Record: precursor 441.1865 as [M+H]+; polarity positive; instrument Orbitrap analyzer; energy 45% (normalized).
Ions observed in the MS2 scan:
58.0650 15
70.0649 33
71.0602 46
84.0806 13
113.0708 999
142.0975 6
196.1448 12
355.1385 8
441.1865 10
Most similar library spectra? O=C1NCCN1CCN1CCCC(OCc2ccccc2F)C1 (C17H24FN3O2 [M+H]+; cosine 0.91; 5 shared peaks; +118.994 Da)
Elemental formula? C24H26ClFN4O
Sum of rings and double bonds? 13
Which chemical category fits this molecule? Substituted pyrroles
Structure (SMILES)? O=C1NCCN1CCN1CCC(c2cn(-c3ccc(F)cc3)c3ccc(Cl)cc23)CC1
Structure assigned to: Sertindole
